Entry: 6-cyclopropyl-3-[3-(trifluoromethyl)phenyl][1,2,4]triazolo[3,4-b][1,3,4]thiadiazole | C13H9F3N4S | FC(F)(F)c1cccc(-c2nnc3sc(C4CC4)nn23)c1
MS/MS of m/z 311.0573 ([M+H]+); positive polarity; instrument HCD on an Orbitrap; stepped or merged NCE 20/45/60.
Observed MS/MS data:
+++ [30-100%]: [311.0570]
++ [5-30%]: [85.0104	172.0368	271.0261]
+ [0-5%]: [41.0385	44.9792	67.0414	98.0056	171.0290	229.0042	245.0229]
